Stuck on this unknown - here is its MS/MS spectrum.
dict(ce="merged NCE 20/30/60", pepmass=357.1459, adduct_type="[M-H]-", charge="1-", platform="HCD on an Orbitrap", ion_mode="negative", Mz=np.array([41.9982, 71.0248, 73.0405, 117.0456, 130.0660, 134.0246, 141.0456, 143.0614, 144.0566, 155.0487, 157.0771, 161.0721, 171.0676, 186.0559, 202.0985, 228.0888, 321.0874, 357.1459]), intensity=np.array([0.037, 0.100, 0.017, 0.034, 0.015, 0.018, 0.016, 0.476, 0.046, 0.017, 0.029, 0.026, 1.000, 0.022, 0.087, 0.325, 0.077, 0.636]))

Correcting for [M-H]-, the parent compound comes out at 357.1459 + 1.0073 = 358.1532 Da.
Filtering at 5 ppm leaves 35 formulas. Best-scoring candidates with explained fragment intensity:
C15H18F4N6 +0.8 ppm, 84%
C16H23FN2O6 -2.3 ppm, 89%
C20H18N6O -2.9 ppm, 95%
C12H20ClFN10 -3.7 ppm, 88%
C17H27FN2OS2 -4.8 ppm, 89%
The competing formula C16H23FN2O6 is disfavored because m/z 202.0985, explained by C20H18N6O as C11H12N3O-, is not a subformula ion of it.
Most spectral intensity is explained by C20H18N6O; it sits at -2.9 ppm with RDBE 15.
So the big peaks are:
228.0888 C11H10N5O-, loss of C9H7N
202.0985 C11H12N3O-, loss of C9H5N3
171.0676 C9H7N4-, loss of C11H10N2O
71.0248 C2H3N2O-, loss of C18H14N4
41.9982 CNO-, loss of C19H17N5; cyanate
Structural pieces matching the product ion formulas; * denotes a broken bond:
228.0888 *C(N)C(=O)NN=Cc1ccc2nccnc2c1
202.0985 *NC(=O)C(N)Cc1c[nH]c2ccccc12
171.0676 *NN=Cc1ccc2nccnc2c1
It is Rhosin, C20H18N6O; SMILES string NC(Cc1c[nH]c2ccccc12)C(=O)NN=Cc1ccc2nccnc2c1.
Is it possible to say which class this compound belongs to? Indoles and derivatives / Tryptamines and derivatives
